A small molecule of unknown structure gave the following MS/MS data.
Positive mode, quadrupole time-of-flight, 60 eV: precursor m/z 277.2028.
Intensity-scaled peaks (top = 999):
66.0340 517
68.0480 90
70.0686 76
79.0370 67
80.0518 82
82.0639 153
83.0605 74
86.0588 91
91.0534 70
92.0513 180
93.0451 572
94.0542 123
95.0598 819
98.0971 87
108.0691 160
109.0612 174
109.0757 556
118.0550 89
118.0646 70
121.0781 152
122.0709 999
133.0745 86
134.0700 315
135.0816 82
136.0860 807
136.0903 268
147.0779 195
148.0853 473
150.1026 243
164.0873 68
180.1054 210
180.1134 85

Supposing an [M+H]+ ion, M works out to 277.2028 - 1.0073 = 276.1955 Da.
10 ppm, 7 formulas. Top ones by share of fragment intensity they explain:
C15H24N4O +1.9 ppm, 71%
C12H25FN4O2 -2.3 ppm, 20%
C13H29N2O2P -4.1 ppm, 15%
C8H21FN10 +7.4 ppm, 40%
Peak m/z 135.0816 is consistent with C9H11O+, a subformula of C15H24N4O but not of C8H21FN10.
Since C15H24N4O explains more fragment intensity than any rival, it was chosen (+1.9 ppm, RDBE 6).
Consistent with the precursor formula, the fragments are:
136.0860 C7H10N3+, loss of C8H15NO
134.0700 C7H8N3+, loss of C8H17NO
122.0709 C6H8N3+, loss of C9H17NO
109.0757 C6H9N2+, loss of C9H16N2O
95.0598 C5H7N2+, loss of C10H18N2O
93.0451 C5H5N2+, loss of C10H20N2O
66.0340 C4H4N+, loss of C11H21N3O
The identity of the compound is Cc1cc(N2CCOC(CN(C)CC3CC3)C2)ncn1, formula C15H24N4O.
